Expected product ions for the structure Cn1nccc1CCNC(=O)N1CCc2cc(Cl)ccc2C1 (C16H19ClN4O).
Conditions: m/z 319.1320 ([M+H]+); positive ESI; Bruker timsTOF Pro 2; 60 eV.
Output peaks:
peak_mz = [109.077, 116.062, 176.027, 115.055, 141.058, 140.050, 159.069, 130.066, 103.055, 132.058, 95.061, 139.032, 149.016, 158.061, 151.032, 114.047]
y = [1000, 783, 771, 677, 656, 490, 394, 244, 193, 162, 147, 141, 136, 127, 121, 113]
